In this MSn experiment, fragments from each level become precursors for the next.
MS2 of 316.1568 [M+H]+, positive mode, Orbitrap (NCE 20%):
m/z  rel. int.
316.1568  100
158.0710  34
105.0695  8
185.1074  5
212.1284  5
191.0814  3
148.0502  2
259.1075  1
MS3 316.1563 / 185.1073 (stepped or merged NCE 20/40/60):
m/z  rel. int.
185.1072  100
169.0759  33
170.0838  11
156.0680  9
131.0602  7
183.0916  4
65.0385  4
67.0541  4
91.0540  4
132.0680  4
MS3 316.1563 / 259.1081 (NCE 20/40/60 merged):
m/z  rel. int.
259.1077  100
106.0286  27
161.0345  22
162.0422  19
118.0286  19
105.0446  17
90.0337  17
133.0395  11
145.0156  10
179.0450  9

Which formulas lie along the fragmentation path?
C19H18N5+, minus C7H5N3 gives C12H13N2+
{"formula": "C19H17N5", "smiles": "C(#N)c1ccnc(N2CC(n3c(C4CC4)nc4ccccc43)C2)c1"}
